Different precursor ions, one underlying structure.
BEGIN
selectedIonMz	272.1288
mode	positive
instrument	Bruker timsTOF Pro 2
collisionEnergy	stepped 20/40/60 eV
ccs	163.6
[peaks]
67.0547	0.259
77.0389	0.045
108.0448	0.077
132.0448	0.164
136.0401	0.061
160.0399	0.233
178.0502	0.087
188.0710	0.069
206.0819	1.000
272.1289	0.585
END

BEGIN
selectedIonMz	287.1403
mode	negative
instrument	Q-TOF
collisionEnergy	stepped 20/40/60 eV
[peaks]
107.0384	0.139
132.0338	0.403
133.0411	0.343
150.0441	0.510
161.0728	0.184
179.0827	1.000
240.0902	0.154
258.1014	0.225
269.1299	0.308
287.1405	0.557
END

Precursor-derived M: 288.1481 from 272.1288 as [M+H-NH3]+; 288.1476 from 287.1403 as [M-H]-.
1. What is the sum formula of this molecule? C16H20N2O3
2. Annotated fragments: from the [M+H-NH3]+ precursor, 206.0819 C11H12NO3+, 178.0502 C9H8NO3+, 160.0399 C9H6NO2+, 132.0448 C8H6NO+, 67.0547 C5H7+
3. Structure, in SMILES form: CCOc1ccc(NC(=O)CC2C=CCC2)c(C(N)=O)c1
4. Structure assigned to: 2-[2-(cyclopent-2-en-1-yl)acetamido]-5-ethoxybenzamide
